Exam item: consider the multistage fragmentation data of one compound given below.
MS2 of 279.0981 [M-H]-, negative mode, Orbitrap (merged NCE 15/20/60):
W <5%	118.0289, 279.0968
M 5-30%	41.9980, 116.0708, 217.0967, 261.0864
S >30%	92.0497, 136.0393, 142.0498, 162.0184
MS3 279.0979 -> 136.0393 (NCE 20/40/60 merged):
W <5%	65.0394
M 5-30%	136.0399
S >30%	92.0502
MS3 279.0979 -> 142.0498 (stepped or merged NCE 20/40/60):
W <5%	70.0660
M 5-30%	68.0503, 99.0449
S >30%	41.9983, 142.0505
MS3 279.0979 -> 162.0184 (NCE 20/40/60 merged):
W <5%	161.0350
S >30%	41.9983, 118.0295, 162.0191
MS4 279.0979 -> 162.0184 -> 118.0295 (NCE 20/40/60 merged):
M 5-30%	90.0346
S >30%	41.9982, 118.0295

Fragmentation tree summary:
C13H15N2O5- -(C6H9NO3)-> C7H6NO2-
C13H15N2O5- -(C7H7NO2)-> C6H8NO3-
C13H15N2O5- -(C5H11NO2)-> C8H4NO3- -(CO2)-> C7H4NO-
{"formula": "C13H16N2O5", "smiles": "OC(=O)C(NC(=O)Nc1ccccc1C(=O)O)C(C)C"}
